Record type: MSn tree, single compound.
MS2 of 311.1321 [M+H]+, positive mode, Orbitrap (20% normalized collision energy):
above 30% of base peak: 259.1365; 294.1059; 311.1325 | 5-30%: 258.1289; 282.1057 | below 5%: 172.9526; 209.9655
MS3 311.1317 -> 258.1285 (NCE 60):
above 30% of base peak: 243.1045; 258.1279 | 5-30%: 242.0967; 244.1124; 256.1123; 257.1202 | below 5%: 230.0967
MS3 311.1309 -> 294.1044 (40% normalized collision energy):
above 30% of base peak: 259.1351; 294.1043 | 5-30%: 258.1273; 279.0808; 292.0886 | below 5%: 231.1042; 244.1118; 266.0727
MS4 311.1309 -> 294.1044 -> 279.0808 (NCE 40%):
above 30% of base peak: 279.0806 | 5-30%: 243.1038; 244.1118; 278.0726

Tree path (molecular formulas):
C19H20ClN2+ -(ClH4N)-> C19H16N+
C19H20ClN2+ -(H3N)-> C19H17ClN+ -(CH3)-> C18H14ClN+
Anyone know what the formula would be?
C19H19ClN2
Class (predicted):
Organoheterocyclic compounds / Benzocycloheptapyridines
What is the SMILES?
Clc1ccc2c(c1)CCc1cccnc1C2=C1CCNCC1
What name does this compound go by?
Desloratadine
